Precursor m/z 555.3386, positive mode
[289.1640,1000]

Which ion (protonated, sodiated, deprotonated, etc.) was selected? [2M+Na]+. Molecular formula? C13H22N4O2. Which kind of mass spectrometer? Bruker timsTOF Pro 2. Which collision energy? 20 eV. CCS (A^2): 226.1.
